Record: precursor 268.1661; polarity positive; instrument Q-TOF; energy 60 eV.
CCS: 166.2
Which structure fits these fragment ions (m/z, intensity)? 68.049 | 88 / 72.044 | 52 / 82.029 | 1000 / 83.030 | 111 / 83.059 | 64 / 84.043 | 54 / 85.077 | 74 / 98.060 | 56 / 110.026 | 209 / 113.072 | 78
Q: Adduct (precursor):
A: [M+H]+
Q: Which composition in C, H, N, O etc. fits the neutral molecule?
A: C13H21N3O3
Q: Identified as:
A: 2-[4-(3-methyl-1,2-oxazole-5-carbonyl)piperazin-1-yl]butan-1-ol
Q: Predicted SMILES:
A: CCC(CO)N1CCN(C(=O)c2cc(C)no2)CC1
